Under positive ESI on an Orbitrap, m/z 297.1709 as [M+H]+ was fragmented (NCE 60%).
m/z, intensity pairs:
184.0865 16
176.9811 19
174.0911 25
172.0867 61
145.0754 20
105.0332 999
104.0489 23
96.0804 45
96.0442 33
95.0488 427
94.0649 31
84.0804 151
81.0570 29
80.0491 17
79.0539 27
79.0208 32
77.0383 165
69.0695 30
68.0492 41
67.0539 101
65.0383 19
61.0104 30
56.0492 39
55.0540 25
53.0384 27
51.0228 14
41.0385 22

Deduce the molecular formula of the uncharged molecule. C17H20N4O. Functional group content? amide; benzene ring; pyrrolidine. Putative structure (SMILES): O=C(c1ccccc1)N1CCC(Cn2cc(C3CC3)nn2)C1.
